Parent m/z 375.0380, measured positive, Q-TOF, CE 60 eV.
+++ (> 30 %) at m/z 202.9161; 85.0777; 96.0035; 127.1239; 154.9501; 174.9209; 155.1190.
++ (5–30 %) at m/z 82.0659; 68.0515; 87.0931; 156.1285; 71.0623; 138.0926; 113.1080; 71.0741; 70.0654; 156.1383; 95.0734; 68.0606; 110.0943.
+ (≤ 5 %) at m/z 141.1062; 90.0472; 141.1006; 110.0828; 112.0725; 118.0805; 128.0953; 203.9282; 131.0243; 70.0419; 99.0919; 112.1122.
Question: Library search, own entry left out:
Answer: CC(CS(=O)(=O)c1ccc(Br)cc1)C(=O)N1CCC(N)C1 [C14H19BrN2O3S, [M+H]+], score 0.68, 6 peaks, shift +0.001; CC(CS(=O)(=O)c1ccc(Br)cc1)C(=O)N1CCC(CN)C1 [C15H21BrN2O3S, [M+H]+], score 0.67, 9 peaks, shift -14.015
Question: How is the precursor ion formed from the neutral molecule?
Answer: [M+H]+
Question: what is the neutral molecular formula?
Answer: C14H19BrN2O3S
Question: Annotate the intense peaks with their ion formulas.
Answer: 202.9161 C6H4BrOS+, 174.9209 C5H4BrS+, 155.1190 C8H15N2O+, 154.9501 C6H4Br+, 127.1239 C7H15N2+, 96.0035 C5H4S+, 85.0777 C4H9N2+, 82.0659 C5H8N+
Question: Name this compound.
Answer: 1-[(3R)-3-aminopyrrolidin-1-yl]-2-(4-bromobenzenesulfonyl)-2-methylpropan-1-one
Question: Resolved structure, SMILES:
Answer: CC(C)(C(=O)N1CCC(N)C1)S(=O)(=O)c1ccc(Br)cc1
